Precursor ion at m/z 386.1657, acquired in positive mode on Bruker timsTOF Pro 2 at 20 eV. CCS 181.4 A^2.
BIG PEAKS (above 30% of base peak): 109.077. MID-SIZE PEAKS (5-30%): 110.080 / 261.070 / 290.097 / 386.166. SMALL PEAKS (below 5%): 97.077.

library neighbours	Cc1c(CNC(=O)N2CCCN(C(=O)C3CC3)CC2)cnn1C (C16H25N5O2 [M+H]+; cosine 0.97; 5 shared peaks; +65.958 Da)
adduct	[M+H]+
formula	C19H23N5O2S
fragments	290.097 C14H16N3O2S+; 261.070 C13H13N2O2S+; 109.077 C6H9N2+
rdbe	11
groups	amide; thiophene; pyrazole; pyrimidine
smiles	Cc1c(CNC(=O)CCn2cnc3sc4c(c3c2=O)CCCC4)cnn1C
